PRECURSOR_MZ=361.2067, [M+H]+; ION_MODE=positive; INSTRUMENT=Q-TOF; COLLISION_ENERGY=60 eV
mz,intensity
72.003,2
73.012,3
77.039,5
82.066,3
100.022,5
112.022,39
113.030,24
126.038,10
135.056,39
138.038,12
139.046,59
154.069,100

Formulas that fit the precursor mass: C16H29FN4O2S (-0.3 ppm), C14H31F2N2O4P (+1.3 ppm), C19H28N4OS (+2.9 ppm), C11H24F4N8O (-4.2 ppm), C19H31F2O2P (-9.9 ppm); 42 CHNOPSFCl formulas within 10 ppm. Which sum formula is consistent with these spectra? C19H28N4OS. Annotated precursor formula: C19H29N4OS+. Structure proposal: CCC(C)(NC(=O)c1cc(C2CC2)n(C(C)(C)C)n1)c1nc(C)cs1. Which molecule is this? 1-tert-butyl-5-cyclopropyl-N-[2-(4-methyl-1,3-thiazol-2-yl)butan-2-yl]-1H-pyrazole-3-carboxamide.
